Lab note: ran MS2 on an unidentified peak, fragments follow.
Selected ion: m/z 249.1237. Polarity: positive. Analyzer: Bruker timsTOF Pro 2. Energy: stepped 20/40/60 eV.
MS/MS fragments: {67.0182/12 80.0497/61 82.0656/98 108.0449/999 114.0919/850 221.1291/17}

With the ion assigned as [M+H-NH3]+, the free molecule has mass 249.1237 + 16.0193 = 265.1430.
For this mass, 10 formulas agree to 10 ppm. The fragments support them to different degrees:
C13H19N3O3 +1.2 ppm, 100%
C10H20FN3O4 -3.1 ppm, 51%
C8H20ClN7O +4.5 ppm, 51%
C7H20N7O2P +5.1 ppm, 100%
C11H16FN7 -8.1 ppm, 99%
Rather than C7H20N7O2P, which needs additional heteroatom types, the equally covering C13H19N3O3 is selected (+1.2 ppm, RDBE 6).
My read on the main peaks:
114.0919 C6H12NO+, loss of C7H5NO2
108.0449 C6H6NO+, loss of C7H11NO2
82.0656 C5H8N+, loss of C8H9NO3
80.0497 C5H6N+, loss of C8H11NO3
The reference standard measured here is 2-(methoxymethyl)-1-(2-methyl-1H-pyrrole-3-carbonyl)pyrrolidine-2-carboxamide, C13H19N3O3, c1cc(C(=O)N2CCCC2(COC)C(N)=O)c(C)[nH]1.
